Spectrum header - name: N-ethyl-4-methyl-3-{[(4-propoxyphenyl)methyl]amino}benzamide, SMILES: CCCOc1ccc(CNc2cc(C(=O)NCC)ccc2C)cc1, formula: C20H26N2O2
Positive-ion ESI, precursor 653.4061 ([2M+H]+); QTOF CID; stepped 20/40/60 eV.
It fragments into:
tall, 30-100% at m/z 107.0493, 149.0966, 191.1187, 327.2071.
short, 0-5% at m/z 120.0806, 282.1486, 325.1905.
CCS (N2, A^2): 262.5
